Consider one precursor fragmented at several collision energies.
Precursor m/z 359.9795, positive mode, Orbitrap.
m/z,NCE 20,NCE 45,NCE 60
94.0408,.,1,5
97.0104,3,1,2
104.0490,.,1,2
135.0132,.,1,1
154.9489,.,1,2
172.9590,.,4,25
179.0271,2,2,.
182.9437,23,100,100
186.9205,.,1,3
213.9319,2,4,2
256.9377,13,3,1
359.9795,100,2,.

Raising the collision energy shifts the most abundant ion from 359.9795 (C15H11BrN3OS+) to 182.9437 (C7H4BrO+).
Determine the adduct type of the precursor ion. [M+H]+. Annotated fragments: 182.9437 C7H4BrO+. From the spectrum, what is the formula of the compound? C15H10BrN3OS. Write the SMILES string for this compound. O=C(Nc1nc(-c2ccccc2)ns1)c1cccc(Br)c1.
